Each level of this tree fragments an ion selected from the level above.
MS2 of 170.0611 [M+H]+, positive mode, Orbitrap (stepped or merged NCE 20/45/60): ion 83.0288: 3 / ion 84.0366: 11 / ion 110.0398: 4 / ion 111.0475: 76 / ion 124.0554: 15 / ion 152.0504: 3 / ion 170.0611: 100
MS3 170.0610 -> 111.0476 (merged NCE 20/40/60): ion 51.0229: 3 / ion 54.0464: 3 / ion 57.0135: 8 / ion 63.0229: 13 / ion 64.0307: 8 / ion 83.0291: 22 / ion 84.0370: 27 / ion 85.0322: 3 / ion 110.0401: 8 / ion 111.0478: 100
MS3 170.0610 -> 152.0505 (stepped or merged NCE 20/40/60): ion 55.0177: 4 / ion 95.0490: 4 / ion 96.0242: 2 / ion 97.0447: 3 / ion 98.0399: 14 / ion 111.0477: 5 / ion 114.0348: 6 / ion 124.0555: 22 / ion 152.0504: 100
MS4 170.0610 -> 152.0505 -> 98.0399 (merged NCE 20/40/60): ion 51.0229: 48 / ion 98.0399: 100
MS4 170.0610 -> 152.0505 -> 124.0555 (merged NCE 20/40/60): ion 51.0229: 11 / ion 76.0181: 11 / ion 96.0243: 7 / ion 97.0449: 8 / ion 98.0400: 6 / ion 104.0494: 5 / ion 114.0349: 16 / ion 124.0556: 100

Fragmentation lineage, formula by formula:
C8H9FNO2+ -(C2H3O2)-> C6H6FN+
C8H9FNO2+ -(H2O)-> C8H7FNO+ -(C3H2O)-> C5H5FN+
C8H9FNO2+ -(H2O)-> C8H7FNO+ -(CO)-> C7H7FN+
Q: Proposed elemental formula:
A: C8H8FNO2
Q: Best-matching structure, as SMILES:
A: O=C(O)CCc1cncc(F)c1
